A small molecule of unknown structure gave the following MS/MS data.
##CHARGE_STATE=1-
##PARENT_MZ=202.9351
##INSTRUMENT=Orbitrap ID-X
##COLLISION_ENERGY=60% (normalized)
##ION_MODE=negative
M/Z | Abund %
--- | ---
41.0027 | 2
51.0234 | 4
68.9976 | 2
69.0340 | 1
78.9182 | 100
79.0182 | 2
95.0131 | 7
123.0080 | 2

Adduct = [M-H]-
Neutral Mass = 203.9422
Precursor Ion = C6H4BrO3-
Formula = C6H5BrO3
Rdbe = 4
Class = Phenols
Groups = phenol, benzene ring, aryl bromide
Smiles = Oc1cc(O)c(Br)c(O)c1
Name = 2-bromobenzene-1,3,5-triol
